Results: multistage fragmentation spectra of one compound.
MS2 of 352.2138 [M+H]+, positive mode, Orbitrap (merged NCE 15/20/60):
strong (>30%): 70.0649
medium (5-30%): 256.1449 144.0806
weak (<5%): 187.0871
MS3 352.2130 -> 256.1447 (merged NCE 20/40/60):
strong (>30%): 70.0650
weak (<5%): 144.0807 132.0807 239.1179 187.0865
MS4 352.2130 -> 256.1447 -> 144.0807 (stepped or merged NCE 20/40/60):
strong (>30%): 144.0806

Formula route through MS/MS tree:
C20H26N5O+ -(C5H8N2)-> C15H18N3O+ -(C5H8N2O)-> C10H10N+
Neutral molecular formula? C20H25N5O. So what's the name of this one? 2-(3,5-dimethyl-1H-pyrazol-4-yl)-N-[2-(1H-indol-3-yl)ethyl]pyrrolidine-1-carboxamide. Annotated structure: c1ccc2c(CCNC(=O)N3CCCC3c3c(C)n[nH]c3C)c[nH]c2c1.
